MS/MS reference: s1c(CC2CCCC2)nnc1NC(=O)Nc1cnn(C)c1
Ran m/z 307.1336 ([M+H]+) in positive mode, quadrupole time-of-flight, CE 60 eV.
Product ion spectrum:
[69.008,15]
[69.045,28]
[69.070,17]
[74.006,35]
[75.001,100]
[81.045,27]
[82.052,19]
[96.056,18]
[97.040,16]
[99.002,20]
[115.020,60]
[116.028,40]
[124.051,92]
[142.008,30]
[184.091,43]
[210.070,15]
CCS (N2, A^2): 177.6
